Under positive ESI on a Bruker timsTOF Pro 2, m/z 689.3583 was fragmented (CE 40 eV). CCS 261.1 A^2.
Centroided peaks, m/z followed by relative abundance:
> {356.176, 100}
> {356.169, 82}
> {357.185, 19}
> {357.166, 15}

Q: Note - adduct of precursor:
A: [2M+Na]+
Q: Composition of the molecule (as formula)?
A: C21H23N3O
Q: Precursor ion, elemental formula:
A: C42H46N6NaO2+
